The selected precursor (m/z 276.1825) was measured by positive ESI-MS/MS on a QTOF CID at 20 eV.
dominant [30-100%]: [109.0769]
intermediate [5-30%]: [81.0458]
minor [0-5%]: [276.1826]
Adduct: [M+H]+
Neutral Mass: 275.1746
Candidate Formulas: C11H22FN5O2 (-1.9 ppm), C14H21N5O (+2.2 ppm), C14H29NS2 (+3.9 ppm), C13H26ClN3O (-4.4 ppm), C9H21F4N5 (+7.0 ppm); 7 CHNOPSFCl formulas within 10 ppm
Formula: C14H21N5O
Fragments: 109.0769 C6H9N2+, 81.0458 C4H5N2+
Smiles: CCn1cc(CNc2nnc(CC3CCCC3)o2)cn1
Name: 5-(cyclopentylmethyl)-N-[(1-ethyl-1H-pyrazol-4-yl)methyl]-1,3,4-oxadiazol-2-amine
